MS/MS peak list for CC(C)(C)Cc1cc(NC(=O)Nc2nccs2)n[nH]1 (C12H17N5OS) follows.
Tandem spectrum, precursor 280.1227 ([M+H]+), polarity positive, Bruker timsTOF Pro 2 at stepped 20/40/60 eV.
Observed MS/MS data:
peaks = [(96.056,0.03,"C4H6N3+"),(101.018,0.64,"C3H5N2S+"),(110.036,0.03,"C4H4N3O+"),(122.036,0.02,"C5H4N3O+"),(123.043,0.03,"C5H5N3O+"),(124.051,0.16,"C5H6N3O+"),(154.135,0.03,"C8H16N3+"),(180.114,1.00,"C9H14N3O+"),(280.124,0.05,"C12H18N5OS+")]
